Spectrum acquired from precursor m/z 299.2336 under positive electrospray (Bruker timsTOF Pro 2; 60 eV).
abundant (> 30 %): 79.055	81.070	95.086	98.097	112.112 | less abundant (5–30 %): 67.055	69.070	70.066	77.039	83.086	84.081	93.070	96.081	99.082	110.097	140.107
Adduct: [M+H]+
Neutral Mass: 298.2256
Candidate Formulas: C16H30N2O3 (+2.3 ppm), C14H27FN6 (-6.0 ppm), C16H30F4 (-6.8 ppm), C9H27FN8O2 (+7.5 ppm); 5 CHNOPSFCl formulas within 10 ppm
Formula: C16H30N2O3
Precursor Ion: C16H31N2O3+
Smiles: CC(OCC1CCCCO1)C(=O)NCC1NCCCC1C
